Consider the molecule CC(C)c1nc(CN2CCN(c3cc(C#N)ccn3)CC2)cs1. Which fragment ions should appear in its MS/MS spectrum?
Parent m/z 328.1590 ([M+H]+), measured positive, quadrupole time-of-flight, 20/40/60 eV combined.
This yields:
Large, above 30% of base peak	140.0535 [C7H10NS+]	328.1596 [C17H22N5S+]
Medium, 5-30%	70.9954	146.0717 [C8H8N3+]
Small, below 5%	70.0656 [C4H8N+]	103.0296 [C6H3N2+]	172.0871 [C10H10N3+]	187.0979 [C10H11N4+]	285.1168 [C15H17N4S+]
CCS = 186.6
